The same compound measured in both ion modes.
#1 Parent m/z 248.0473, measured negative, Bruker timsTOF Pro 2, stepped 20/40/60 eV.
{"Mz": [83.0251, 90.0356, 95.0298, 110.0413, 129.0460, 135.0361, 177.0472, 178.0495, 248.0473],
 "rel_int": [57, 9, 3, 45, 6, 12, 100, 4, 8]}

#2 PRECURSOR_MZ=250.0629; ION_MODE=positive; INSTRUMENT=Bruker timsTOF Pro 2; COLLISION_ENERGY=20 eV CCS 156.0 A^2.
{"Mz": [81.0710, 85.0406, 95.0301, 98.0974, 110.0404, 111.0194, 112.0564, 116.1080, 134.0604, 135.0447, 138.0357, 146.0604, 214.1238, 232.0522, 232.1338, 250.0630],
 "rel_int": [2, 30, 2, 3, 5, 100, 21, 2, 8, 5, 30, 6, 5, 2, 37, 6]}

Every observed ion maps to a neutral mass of 249.0546 from 248.0473 as [M-H]-, 249.0556 from 250.0629 as [M+H]+.
What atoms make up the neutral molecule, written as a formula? C11H8FN3O3
Peak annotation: from the [M-H]- precursor, 135.0361 C7H4FN2-, 110.0413 C6H5FN-, 83.0251 C3H3N2O-
Proposed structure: O=C(Nc1cccc(F)c1)C(=O)Nc1ccon1
